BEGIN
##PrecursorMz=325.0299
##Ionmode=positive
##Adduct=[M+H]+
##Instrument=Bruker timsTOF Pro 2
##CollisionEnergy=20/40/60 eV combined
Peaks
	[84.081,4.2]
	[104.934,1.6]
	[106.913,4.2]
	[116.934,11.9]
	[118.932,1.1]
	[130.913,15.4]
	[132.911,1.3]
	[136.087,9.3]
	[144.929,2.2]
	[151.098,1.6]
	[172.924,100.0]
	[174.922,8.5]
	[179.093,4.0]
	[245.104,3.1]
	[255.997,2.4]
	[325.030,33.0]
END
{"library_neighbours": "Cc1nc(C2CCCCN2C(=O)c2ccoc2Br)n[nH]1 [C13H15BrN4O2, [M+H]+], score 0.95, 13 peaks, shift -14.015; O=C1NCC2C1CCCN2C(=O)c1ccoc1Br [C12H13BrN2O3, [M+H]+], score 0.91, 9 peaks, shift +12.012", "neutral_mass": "324.0222", "formula": "C12H13BrN4O2", "smiles": "O=C(c1ccoc1Br)N1CCCCC1c1nc[nH]n1"}
